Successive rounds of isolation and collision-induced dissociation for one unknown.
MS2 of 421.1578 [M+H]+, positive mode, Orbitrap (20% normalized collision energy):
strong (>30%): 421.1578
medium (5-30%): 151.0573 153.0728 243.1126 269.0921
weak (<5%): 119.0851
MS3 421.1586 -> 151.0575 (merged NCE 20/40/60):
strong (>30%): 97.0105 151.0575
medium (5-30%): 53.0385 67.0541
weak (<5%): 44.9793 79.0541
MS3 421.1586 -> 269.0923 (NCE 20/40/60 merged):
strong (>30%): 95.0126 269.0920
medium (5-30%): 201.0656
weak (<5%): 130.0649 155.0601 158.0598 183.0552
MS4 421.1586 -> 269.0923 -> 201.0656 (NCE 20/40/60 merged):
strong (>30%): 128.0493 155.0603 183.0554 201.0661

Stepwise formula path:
C24H25N2O3S+ -(C15H14N2O3)-> C9H11S+
C24H25N2O3S+ -(C9H12S)-> C15H13N2O3+ -(C4H4O)-> C11H9N2O2+
FORMULA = C24H24N2O3S
SMILES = O=C(c1ccco1)N1CCc2ccc(NC(=O)C3(c4cccs4)CCCC3)cc2C1
